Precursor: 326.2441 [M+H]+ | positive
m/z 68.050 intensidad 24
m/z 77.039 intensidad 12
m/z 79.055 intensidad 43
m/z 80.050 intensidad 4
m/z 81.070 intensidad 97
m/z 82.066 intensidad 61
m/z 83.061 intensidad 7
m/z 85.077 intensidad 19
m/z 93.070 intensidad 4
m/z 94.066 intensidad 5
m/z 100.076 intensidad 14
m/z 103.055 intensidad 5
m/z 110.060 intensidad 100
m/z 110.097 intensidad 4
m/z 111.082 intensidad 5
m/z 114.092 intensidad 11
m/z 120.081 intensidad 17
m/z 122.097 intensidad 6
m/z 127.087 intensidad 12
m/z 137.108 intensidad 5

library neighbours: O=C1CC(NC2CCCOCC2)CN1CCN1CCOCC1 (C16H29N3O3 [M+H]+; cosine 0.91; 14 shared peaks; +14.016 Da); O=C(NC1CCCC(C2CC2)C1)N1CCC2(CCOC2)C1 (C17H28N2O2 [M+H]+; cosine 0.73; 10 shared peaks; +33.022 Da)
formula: C17H31N3O3
smiles: COC1CCC(NC2CC(=O)N(CCN3CCOCC3)C2)CC1
instrument: Bruker timsTOF Pro 2
collision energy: 60 eV
ccs: 184.3
